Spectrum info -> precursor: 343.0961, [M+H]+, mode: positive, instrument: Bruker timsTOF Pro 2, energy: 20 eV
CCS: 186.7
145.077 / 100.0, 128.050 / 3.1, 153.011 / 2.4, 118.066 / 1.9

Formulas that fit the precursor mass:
C17H15ClN4O2 (+1.4 ppm), C9H19ClF4N4OS (-4.7 ppm), C12H15ClF4N4O (+5.2 ppm); 104 CHNOPSFCl formulas within 10 ppm
Determine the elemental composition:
C17H15ClN4O2
Give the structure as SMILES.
Cc1c(Cl)cccc1C(=O)Nc1ccc(-n2cc(CO)nn2)cc1
What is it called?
3-chloro-N-{4-[4-(hydroxymethyl)-1H-1,2,3-triazol-1-yl]phenyl}-2-methylbenzamide
